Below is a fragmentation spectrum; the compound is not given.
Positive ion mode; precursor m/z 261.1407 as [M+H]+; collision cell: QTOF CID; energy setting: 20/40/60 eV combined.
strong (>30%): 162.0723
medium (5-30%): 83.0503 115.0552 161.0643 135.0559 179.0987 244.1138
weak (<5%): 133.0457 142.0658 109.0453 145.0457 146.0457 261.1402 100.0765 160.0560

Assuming [M+H]+, what neutral mass results? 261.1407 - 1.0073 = 260.1334 Da.
Accurate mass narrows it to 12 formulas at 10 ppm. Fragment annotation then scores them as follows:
C7H19ClF2N6 +2.5 ppm, 9%
C15H17FN2O +3.6 ppm, 91%
C15H20N2S -5.0 ppm, 10%
C18H16N2 +8.0 ppm, 13%
C8H14F2N8 +9.5 ppm, 78%
Annotation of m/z 100.0765 as C5H10NO+ requires C15H17FN2O; C8H14F2N8 cannot supply it.
C15H17FN2O explains the most fragment signal, so it is taken as the formula (+3.6 ppm, 8 rings plus double bonds).
Interpretation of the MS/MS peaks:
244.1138 C15H15FNO+, loss of ammonia (H3N)
179.0987 C10H12FN2+, loss of C5H6O
162.0723 C10H9FN+, loss of C5H9NO
161.0643 C10H8FN+, loss of C5H10NO
83.0503 C5H7O+, loss of C10H11FN2
Substructures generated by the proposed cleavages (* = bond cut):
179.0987 *NCCc1c[nH]c2cc(F)ccc12
162.0723 *CCc1c[nH]c2cc(F)ccc12
161.0643 *CCc1c[nH]c2cc(F)ccc12
83.0503 *C(=O)C1CC1C
All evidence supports C15H17FN2O with the connectivity C1(C(=O)NCCc2c[nH]c3cc(F)ccc23)CC1C.
This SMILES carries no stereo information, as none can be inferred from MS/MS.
